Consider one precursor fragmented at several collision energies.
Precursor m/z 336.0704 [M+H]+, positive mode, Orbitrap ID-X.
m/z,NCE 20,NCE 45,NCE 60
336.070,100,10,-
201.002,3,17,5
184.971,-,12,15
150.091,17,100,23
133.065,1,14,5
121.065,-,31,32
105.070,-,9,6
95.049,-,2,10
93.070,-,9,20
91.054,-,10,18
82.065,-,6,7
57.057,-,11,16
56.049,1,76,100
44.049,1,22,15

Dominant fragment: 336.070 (C15H19BrN3O+) at low energy, 56.049 (C3H6N+) at high energy.
Note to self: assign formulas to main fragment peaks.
201.002 C7H10BrN2+; 184.971 C6H6BrN2+; 150.091 C9H12NO+; 133.065 C9H9O+; 121.065 C8H9O+; 95.049 C6H7O+; 93.070 C7H9+; 91.054 C7H7+
Chemical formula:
C15H18BrN3O
Proposed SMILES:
Brc1cnn(CC2CN(CCOc3ccccc3)C2)c1
